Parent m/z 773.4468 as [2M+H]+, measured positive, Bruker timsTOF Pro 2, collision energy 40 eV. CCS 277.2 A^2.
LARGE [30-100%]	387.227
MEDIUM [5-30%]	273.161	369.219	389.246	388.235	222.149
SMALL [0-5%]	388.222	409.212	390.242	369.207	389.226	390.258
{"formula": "C22H30N2O4", "smiles": "O=C(NCC(C(=O)O)c1ccccc1)C1CCC(NC(=O)C2CCCC2)CC1"}
